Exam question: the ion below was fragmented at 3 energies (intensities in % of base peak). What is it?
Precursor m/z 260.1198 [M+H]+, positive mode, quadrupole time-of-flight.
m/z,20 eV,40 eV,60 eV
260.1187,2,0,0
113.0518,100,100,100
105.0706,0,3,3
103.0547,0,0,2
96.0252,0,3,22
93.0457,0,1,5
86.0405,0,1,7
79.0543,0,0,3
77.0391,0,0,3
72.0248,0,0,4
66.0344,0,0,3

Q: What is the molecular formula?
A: C14H14FN3O
Q: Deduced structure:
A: CC(NC(=O)Nc1ccncc1F)c1ccccc1
Q: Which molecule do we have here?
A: 3-(3-fluoropyridin-4-yl)-1-[(1S)-1-phenylethyl]urea
